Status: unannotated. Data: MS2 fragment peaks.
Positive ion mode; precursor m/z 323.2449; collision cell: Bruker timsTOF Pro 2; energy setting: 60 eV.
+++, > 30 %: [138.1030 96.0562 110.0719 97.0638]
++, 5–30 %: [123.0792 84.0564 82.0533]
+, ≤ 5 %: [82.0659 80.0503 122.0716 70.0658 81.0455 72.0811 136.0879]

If [M+H]+ is correct, the neutral compound is 323.2449 - 1.0073 = 322.2376 Da.
Tolerance 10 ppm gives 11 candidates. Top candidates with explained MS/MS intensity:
C14H31FN4O3 -1.2 ppm, 37%
C17H30N4O2 +2.3 ppm, 100%
C15H35N2O3P -2.8 ppm, 75%
C10H27FN10O +7.1 ppm, 64%
C12H28F2N8 -8.9 ppm, 28%
C17H30N4O2 accounts for the largest share of fragment intensity and is selected (+2.3 ppm, RDBE 5).
Proposed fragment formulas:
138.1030 C7H12N3+, loss of C10H19NO2
123.0792 C8H11O+, loss of C9H20N4O
97.0638 C6H9O+, loss of C11H22N4O
96.0562 C4H6N3+, loss of C13H25NO2
84.0564 C3H6N3+, loss of C14H25NO2
These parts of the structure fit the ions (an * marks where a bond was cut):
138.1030 *C(c1nnc(C)[nH]1)C(C)C
123.0792 *C(*)OC1CCCCCC1
96.0562 *C(*)c1nnc(C)[nH]1
84.0564 *c1nnc(C)[nH]1
The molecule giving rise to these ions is Cc1nnc(C(NC(=O)C(C)OC2CCCCCC2)C(C)C)[nH]1 (C17H30N4O2).
